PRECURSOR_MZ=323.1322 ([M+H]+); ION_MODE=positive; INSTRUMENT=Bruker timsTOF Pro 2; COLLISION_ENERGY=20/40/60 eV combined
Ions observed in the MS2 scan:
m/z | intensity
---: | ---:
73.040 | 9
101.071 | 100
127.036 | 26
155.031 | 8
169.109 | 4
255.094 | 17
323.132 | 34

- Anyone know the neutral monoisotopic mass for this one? 322.1241
- Which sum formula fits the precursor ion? C15H17F2N4O2+
- Peak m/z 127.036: C7H5F2+
- Formula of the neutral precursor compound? C15H16F2N4O2
- What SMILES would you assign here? O=C(NCCCn1ccnc1)NC1COc2cc(F)cc(F)c21
- Name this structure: 3-(4,6-difluoro-2,3-dihydro-1-benzofuran-3-yl)-1-[3-(1H-imidazol-1-yl)propyl]urea
